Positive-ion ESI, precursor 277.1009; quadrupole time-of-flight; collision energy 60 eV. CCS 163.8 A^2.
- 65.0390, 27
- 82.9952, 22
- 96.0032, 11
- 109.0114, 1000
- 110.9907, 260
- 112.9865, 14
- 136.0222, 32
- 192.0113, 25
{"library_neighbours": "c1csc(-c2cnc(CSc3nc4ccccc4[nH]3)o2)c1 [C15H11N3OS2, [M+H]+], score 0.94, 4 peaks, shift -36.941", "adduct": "[M+H]+", "candidate_formulas": "C6H18ClFN6OS (+0.3 ppm), C14H16N2O2S (+1.4 ppm), C11H15ClF2N4 (-6.2 ppm), C10H16N2O7 (-7.7 ppm); 35 CHNOPSFCl formulas within 10 ppm", "formula": "C14H16N2O2S", "fragments": "136.0222 C7H6NS+", "smiles": "C1CC(C)(C)N1C(=O)Cc1coc(-c2cccs2)n1"}
